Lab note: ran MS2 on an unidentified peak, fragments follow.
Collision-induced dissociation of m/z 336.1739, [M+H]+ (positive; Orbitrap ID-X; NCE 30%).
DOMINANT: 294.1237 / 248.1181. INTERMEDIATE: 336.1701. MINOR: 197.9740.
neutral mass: 335.1667
precursor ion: C17H26N3O2S+
formula: C17H25N3O2S
rdbe: 7
groups: amide, tertiary amine, thioether, pyridine
smiles: Cn1cccc(C(=O)N2CCCN(C3CCSCC3)CC2)c1=O
